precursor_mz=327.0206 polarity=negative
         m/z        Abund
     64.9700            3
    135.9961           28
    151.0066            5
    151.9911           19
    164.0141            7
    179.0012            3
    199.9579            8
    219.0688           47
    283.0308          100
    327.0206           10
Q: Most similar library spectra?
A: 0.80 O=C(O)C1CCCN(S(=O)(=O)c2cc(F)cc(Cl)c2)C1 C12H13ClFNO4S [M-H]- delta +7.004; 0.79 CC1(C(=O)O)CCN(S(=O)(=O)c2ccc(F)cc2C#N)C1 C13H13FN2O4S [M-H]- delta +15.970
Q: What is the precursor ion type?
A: [M-H]-
Q: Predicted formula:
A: C13H13ClN2O4S
Q: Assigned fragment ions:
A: 283.0308 C12H12ClN2O2S-, 199.9579 C7H3ClNO2S-, 135.9961 C7H3ClN-
Q: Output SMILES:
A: CC1CN(S(=O)(=O)c2ccc(C#N)c(Cl)c2)CC1C(=O)O
Q: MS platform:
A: Orbitrap ID-X
Q: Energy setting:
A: NCE 20/30/60 merged
